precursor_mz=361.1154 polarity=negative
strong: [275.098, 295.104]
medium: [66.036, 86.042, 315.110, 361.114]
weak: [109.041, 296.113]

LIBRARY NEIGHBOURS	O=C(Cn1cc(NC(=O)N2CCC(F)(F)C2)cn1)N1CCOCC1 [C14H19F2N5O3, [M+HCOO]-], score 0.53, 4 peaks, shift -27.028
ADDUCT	[M+HCOO]-
CANDIDATE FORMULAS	C11H21FO9 (+0.7 ppm), C13H18F2N4OS (+0.8 ppm), C8H13F5N8 (-3.6 ppm), C12H22F2O5S (+5.0 ppm), C14H19F2N2O2P (+6.3 ppm); 51 CHNOPSFCl formulas within 10 ppm
FORMULA	C13H18F2N4OS
NEUTRAL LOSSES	CH2O2 (formic acid from the adduct) to 315.110
SMILES	FC1(F)CC(NC(=O)NC2CCN(c3nccs3)CC2)C1
INSTRUMENT	Bruker timsTOF Pro 2
COLLISION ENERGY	20/40/60 eV combined
CCS	185.1
